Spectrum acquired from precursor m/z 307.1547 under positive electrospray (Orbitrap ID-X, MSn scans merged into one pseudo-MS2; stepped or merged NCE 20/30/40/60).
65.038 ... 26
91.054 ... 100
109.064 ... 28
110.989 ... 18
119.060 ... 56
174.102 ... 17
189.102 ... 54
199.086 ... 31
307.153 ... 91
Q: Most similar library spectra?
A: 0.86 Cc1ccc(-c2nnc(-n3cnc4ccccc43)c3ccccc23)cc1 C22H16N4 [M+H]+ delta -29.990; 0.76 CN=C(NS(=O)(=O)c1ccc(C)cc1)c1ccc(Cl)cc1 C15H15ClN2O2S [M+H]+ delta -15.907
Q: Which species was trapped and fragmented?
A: [M+H]+
Q: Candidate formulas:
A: C18H26S2 (-0.6 ppm), C18H18N4O (-2.1 ppm), C15H24F2O2S (+3.0 ppm), C12H23ClF4N2 (-3.8 ppm); 13 CHNOPSFCl formulas within 5 ppm
Q: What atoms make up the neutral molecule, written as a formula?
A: C18H18N4O
Q: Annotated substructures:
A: ketone, aniline nitrogen, benzene ring
Q: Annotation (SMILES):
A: CC(=O)c1nnc(-c2ccc(C)cc2)n1Nc1ccc(C)cc1
